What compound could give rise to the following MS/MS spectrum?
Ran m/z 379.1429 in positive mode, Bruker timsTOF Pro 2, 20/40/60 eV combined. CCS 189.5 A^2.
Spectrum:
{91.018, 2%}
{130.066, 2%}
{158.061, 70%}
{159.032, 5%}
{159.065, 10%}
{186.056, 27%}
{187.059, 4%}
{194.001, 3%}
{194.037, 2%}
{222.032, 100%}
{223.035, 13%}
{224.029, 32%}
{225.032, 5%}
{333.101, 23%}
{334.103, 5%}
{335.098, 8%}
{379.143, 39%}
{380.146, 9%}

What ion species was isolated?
[M+H]+
Molecule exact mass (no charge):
378.1346
Give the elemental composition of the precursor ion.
C19H24ClN2O4+
Give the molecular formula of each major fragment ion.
333.101 C17H18ClN2O3+, 222.032 C11H9ClNO2+, 186.056 C11H8NO2+, 158.061 C10H8NO+
Which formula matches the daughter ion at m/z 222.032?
C11H9ClNO2+
Characteristic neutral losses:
C2H6O (ethanol) to 333.101
Formula:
C19H23ClN2O4
Rings/DBs:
9
Notes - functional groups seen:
ester; amide; lactam; benzene ring; piperidine; aryl chloride
What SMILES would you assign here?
CCOC(=O)C1CCCN(C(=O)c2ccc(Cl)c(N3CCCC3=O)c2)C1
